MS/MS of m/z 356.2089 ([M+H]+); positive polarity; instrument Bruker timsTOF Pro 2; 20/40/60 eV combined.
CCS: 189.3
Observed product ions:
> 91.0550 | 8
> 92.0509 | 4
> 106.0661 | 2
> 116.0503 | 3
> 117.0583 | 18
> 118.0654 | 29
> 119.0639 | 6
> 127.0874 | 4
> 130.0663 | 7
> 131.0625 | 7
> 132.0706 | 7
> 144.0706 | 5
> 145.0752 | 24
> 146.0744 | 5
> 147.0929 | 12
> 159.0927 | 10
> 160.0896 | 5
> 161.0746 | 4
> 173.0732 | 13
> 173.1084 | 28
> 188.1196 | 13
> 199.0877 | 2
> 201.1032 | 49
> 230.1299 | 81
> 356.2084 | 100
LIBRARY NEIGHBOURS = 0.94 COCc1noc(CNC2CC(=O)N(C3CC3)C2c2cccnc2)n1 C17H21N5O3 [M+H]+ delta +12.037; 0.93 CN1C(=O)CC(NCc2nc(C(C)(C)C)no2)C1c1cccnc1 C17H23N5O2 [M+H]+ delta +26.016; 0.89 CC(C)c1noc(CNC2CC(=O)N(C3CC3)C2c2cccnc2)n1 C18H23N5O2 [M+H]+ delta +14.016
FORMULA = C19H25N5O2
SMILES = CC(C)(C)c1noc(CNC2CC(=O)N(C3CC3)C2c2cccnc2)n1
NAME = (4R,5S)-4-{[(3-tert-butyl-1,2,4-oxadiazol-5-yl)methyl]amino}-1-cyclopropyl-5-(pyridin-3-yl)pyrrolidin-2-one
